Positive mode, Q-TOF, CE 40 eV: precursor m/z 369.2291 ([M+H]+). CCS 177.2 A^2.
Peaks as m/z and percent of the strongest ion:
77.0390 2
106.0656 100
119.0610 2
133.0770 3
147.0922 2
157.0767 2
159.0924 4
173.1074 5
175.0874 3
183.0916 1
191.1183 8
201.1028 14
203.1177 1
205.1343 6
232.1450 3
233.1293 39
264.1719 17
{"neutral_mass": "368.2212", "formula": "C21H28N4O2", "rdbe": "10", "smiles": "COCCn1nccc1C12CCC(C1)C2C(=O)N(C)CCc1ccncc1"}
